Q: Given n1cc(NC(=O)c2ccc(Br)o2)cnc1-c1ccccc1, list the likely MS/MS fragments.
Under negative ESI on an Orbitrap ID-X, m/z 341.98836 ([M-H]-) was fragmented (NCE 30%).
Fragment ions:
intense, >30%: 78.91824
moderate, 5-30%: 65.00267 170.07161 262.06099 341.98727
faint, <5%: 194.07158
